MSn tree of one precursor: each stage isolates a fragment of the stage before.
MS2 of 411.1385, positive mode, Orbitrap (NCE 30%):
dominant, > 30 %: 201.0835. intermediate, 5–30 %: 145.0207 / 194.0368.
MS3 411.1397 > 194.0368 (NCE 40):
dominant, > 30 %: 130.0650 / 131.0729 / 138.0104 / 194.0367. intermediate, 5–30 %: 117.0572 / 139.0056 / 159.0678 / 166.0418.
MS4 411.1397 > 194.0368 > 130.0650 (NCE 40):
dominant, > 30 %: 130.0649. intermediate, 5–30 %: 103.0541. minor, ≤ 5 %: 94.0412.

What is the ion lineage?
C19H22ClF2N4O2+ -(C9H13F2N3O)-> C10H9ClNO+ -(CHClO)-> C9H8N+
Which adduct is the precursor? [M+H]+
What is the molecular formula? C19H21ClF2N4O2
Assigned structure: CC(C)Cn1ncc(C(=O)NC2CCN(c3ccc(Cl)cc3)C2=O)c1C(F)F
Proposed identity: N-[1-(4-chlorophenyl)-2-oxopyrrolidin-3-yl]-5-(difluoromethyl)-1-(2-methylpropyl)-1H-pyrazole-4-carboxamide
